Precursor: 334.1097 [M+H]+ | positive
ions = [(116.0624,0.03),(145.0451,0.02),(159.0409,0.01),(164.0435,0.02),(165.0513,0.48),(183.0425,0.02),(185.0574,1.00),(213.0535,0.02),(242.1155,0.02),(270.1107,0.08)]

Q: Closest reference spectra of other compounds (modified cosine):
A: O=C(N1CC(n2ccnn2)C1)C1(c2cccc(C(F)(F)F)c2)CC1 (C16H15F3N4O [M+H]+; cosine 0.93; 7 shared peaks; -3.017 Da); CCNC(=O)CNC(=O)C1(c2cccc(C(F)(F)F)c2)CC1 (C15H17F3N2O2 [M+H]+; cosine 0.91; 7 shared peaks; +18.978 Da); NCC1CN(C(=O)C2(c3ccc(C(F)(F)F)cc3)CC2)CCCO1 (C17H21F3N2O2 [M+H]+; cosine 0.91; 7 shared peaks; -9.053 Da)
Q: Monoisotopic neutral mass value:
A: 333.1010
Q: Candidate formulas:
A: C11H20N5O3PS (-0.1 ppm), C12H20ClN5O2S (-0.6 ppm), C15H18F3NO2S (+4.2 ppm), C13H18F2N3O3P (-8.9 ppm); 64 CHNOPSFCl formulas within 10 ppm
Q: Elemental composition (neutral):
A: C15H18F3NO2S
Q: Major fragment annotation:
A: 270.1107 C14H15F3NO+; 185.0574 C10H8F3+; 165.0513 C10H7F2+; 116.0624 C9H8+
Q: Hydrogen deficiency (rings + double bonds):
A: 6
Q: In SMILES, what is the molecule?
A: CC(CNC(=O)C1(c2cccc(C(F)(F)F)c2)CC1)S(C)=O
Q: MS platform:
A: Bruker timsTOF Pro 2
Q: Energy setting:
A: 40 eV
